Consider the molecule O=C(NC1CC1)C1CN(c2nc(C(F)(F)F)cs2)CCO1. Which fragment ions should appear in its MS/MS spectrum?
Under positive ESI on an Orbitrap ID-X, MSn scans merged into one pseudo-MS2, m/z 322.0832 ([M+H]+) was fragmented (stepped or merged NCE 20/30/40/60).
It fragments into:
237.0304: 100
322.0830: 48
181.0041: 25
160.9978: 24
217.0242: 17
58.0650: 15
179.0084: 10
195.0197: 9
106.9760: 7
193.0042: 7
133.9869: 5
209.0356: 4
